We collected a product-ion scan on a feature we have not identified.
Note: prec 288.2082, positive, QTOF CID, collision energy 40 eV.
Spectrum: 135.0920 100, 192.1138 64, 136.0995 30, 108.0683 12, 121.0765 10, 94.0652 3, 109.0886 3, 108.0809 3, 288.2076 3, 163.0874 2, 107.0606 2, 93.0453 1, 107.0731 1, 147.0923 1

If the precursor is [M+H]+, then M = 288.2082 - 1.0073 = 287.2009 Da.
Entry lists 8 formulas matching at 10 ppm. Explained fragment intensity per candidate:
C15H30NO2P -1.7 ppm, 32%
C17H25N3O +4.0 ppm, 100%
C7H23F2N9O +5.4 ppm, 63%
C10H22FN9 +9.4 ppm, 71%
Flag: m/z 163.0874 has no C10H22FN9-derived formula; C17H25N3O gives C9H11N2O+.
Chosen: C17H25N3O. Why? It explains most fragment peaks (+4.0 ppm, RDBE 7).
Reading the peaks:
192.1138 C10H14N3O+, loss of C7H12
136.0995 C8H12N2+, loss of C9H14NO
135.0920 C8H11N2+, loss of C9H15NO
121.0765 C7H9N2+, loss of C10H17NO
108.0683 C6H8N2+, loss of C11H18NO
94.0652 C6H8N+, loss of C11H18N2O
Substructures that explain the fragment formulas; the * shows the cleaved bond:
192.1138 *CN(*)C(=O)C1CCCc2nn(C)cc21
136.0995 *C1CCCc2nn(C)cc21
135.0920 *C1CCCc2nn(C)cc21
108.0683 *CCc1nn(C)cc1*
Record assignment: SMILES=Cn1cc2c(n1)CCCC2C(=O)N1CC(C)(C)C1C1CC1; formula=C17H25N3O
